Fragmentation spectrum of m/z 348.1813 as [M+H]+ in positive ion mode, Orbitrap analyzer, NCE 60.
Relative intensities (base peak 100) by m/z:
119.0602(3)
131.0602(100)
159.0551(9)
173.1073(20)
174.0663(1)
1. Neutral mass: 347.1746
2. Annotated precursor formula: C20H22N5O+
3. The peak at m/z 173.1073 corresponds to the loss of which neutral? C9H9N3O
4. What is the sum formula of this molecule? C20H21N5O
5. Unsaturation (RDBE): 13
6. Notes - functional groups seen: amide, benzene ring, imidazole, pyrazole
7. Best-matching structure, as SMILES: CC(C)n1cnc2cc(CNC(=O)c3nn(C)c4ccccc34)ccc21
8. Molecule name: 1-METHYL-N-{[1-(PROPAN-2-YL)-1H-1,3-BENZODIAZOL-5-YL]METHYL}-1H-INDAZOLE-3-CARBOXAMIDE
